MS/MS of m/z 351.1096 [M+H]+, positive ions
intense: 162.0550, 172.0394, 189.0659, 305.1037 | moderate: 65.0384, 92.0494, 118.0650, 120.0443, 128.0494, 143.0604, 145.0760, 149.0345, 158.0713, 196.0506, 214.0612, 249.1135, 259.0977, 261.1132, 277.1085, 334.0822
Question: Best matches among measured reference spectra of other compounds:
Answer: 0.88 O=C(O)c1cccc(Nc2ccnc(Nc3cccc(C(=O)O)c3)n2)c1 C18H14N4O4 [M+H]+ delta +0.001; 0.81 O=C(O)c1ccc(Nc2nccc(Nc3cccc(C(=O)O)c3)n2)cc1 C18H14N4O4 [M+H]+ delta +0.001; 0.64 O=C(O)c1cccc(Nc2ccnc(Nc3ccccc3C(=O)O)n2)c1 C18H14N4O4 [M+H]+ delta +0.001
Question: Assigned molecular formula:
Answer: C18H14N4O4
Question: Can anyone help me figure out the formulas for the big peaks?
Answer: 334.0822 C18H12N3O4+, 305.1037 C17H13N4O2+, 277.1085 C16H13N4O+, 261.1132 C16H13N4+, 259.0977 C16H11N4+, 214.0612 C11H8N3O2+, 196.0506 C11H6N3O+, 120.0443 C7H6NO+
Question: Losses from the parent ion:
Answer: H3N (ammonia) to 334.0822; CH2O2 (formic acid (or H2O + CO)) to 305.1037
Question: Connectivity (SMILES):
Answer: c1cc(Nc2ccc(C(=O)O)cc2)nc(Nc2cccc(C(=O)O)c2)n1
Question: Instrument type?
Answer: Orbitrap ID-X
Question: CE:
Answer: NCE 60%
